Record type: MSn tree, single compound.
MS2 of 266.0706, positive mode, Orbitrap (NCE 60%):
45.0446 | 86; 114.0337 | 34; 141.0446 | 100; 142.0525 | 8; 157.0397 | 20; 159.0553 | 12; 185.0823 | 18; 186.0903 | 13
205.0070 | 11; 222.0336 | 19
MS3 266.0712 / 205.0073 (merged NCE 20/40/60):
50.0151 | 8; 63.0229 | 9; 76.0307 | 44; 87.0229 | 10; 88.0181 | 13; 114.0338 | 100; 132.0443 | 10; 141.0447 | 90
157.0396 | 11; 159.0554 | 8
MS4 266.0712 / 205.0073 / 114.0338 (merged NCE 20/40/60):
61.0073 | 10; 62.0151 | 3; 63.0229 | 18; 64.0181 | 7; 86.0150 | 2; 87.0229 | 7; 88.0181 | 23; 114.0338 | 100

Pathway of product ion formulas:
C10H12N5O2S+, minus CH7N3 gives C9H5N2O2S+
Adduct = [M+H]+
Formula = C10H11N5O2S
Class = Benzene and substituted derivatives / Benzenesulfonamides
Smiles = Nc1cc(Nc2ccc(S(N)(=O)=O)cc2)ncn1
Name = 4-[(6-AMINO-4-PYRIMIDINYL)AMINO]BENZENESULFONAMIDE
